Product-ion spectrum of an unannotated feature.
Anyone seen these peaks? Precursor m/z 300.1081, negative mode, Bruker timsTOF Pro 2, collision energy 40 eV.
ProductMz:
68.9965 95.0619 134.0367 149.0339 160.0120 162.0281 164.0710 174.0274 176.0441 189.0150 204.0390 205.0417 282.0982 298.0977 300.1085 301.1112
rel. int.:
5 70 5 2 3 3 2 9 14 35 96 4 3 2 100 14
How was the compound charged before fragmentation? [M-H]-. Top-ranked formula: C12H14F3N5O. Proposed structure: Cc1cc(C(=O)Nc2c(C)c(C(F)(F)F)nn2C)n(C)n1.
